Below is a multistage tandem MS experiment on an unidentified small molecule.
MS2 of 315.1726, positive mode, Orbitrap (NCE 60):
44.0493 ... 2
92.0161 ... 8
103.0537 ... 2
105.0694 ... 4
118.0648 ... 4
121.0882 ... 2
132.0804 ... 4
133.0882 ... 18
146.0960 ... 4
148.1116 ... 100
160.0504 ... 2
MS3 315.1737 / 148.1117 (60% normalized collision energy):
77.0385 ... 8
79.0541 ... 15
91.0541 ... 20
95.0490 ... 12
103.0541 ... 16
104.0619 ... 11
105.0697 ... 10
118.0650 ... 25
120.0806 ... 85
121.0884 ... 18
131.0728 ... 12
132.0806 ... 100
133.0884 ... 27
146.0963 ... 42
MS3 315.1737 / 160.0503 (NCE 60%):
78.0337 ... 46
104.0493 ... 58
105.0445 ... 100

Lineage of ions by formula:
C15H27N2O3S+, minus C5H13NO3S gives C10H14N+
{"adduct": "[M+H]+", "formula": "C15H26N2O3S", "name": "4-{1-[(3-hydroxy-3-methylbutyl)amino]ethyl}-N,N-dimethylbenzene-1-sulfonamide", "smiles": "CC(NCCC(C)(C)O)c1ccc(S(=O)(=O)N(C)C)cc1"}
